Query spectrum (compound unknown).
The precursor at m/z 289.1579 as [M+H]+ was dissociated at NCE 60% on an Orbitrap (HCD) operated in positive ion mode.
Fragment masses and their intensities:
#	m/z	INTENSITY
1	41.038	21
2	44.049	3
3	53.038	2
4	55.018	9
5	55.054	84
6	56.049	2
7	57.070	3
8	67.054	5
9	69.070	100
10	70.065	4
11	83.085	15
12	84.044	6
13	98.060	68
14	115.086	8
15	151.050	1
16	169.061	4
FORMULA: C13H24N2O3S
SMILES: S(=O)(=O)(CCC1CCCCC1)NCC1CNC(=O)C1
